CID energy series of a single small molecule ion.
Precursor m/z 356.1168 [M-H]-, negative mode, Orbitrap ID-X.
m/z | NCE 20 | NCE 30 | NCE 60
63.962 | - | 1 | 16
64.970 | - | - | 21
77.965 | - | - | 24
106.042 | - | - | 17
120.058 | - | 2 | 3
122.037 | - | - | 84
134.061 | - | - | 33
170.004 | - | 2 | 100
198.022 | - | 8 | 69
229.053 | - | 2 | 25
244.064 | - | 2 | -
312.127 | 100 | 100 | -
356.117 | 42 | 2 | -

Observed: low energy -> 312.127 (C15H22NO4S-) base peak; high energy -> 170.004 (C7H6O3S-) base peak.
- Molecular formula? C16H23NO6S
- What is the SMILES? COCCOc1ccc(S(=O)(=O)N2CCCC(C(=O)O)C2)cc1C
